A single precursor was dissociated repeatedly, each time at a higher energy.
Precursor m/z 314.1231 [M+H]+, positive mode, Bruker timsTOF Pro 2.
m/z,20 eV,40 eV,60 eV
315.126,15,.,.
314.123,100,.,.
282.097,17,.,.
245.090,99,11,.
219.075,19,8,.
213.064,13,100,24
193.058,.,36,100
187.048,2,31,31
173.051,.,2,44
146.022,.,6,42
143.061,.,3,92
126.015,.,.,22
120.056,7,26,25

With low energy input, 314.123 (C13H15F3N5O+) is the prominent product ion; with high energy input, 193.058 (C10H7F2N2+) is.
fragments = 282.097 C12H11F3N5+, 245.090 C11H12F3N2O+, 219.075 C9H10F3N2O+, 213.064 C10H8F3N2+, 193.058 C10H7F2N2+, 187.048 C8H6F3N2+, 146.022 C6H3F3N+, 143.061 C9H7N2+
formula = C13H14F3N5O
smiles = COC1CC(c2ncn[nH]2)N(c2cccc(C(F)(F)F)n2)C1
name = 2-[(2S,4R)-4-methoxy-2-(1H-1,2,4-triazol-5-yl)pyrrolidin-1-yl]-6-(trifluoromethyl)pyridine
